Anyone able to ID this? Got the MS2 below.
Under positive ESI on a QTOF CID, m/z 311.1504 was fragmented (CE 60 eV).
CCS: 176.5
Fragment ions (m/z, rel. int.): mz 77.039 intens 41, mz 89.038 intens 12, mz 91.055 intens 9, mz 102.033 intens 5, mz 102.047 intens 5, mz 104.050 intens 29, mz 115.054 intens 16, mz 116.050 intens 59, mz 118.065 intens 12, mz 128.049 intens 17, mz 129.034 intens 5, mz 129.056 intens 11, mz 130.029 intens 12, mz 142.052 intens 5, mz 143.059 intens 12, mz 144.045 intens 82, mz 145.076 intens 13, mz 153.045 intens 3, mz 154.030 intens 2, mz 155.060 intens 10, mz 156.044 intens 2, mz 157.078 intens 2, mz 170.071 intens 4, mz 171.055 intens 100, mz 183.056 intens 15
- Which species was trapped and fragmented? [M+H]+
- Monoisotopic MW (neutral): 310.1430
- PRECURSOR_FORMULA: C17H19N4O2+
- Major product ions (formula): 183.056 C11H7N2O+, 171.055 C10H7N2O+, 155.060 C10H7N2+, 145.076 C9H9N2+, 143.059 C9H7N2+, 142.052 C9H6N2+, 128.049 C9H6N+, 77.039 C6H5+
- Formula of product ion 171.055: C10H7N2O+
- If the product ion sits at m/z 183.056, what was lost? C6H12N2O
- Motif-indicating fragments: 77.039 = phenyl
- Predicted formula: C17H18N4O2
- What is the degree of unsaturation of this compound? 11
- Please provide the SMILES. N(C(=O)c1cnn(CCC#N)c1-c1ccccc1)C1CC(O)C1
- So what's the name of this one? 1-(2-cyanoethyl)-5-phenyl-N-[(1r,3r)-3-hydroxycyclobutyl]-1H-pyrazole-4-carboxamide
